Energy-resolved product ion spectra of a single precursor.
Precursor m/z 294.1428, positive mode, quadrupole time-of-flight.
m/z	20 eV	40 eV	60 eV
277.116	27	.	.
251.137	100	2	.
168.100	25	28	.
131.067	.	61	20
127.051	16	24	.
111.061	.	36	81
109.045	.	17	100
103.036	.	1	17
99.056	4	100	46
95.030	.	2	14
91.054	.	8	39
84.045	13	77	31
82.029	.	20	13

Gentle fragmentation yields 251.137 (C11H18F3N2O+) as the main ion, while stronger fragmentation makes 109.045 (C7H6F+) the main ion.
Adduct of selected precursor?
[M+H]+
Fragment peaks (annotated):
277.116 C12H16F3N2O2+; 251.137 C11H18F3N2O+; 168.100 C7H13F3N+; 131.067 C7H9F2+; 127.051 C5H7N2O2+; 109.045 C7H6F+; 103.036 C5H5F2+; 99.056 C4H7N2O+
Based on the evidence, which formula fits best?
C12H18F3N3O2
Structural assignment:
NC(=O)NC1(C(=O)NC2CCC(C(F)(F)F)CC2)CC1
